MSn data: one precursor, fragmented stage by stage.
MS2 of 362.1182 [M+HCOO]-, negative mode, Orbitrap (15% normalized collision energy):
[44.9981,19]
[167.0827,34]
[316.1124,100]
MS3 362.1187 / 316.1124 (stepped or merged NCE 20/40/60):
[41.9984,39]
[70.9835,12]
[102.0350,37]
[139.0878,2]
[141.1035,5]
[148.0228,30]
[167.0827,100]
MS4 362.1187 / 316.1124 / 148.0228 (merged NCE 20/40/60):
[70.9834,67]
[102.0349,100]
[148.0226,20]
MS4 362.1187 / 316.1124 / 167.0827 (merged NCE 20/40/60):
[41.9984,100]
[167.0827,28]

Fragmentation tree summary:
C17H20N3O4S-, minus CH2O2 gives C16H18N3O2S-, minus C8H12N2O2 gives C8H6NS-
C17H20N3O4S-, minus CH2O2 gives C16H18N3O2S-, minus C8H7NS gives C8H11N2O2-
Empirical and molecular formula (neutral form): C16H19N3O2S. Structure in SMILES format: NC(=O)C1CCCCC1NC(=O)Cc1nsc2ccccc12.
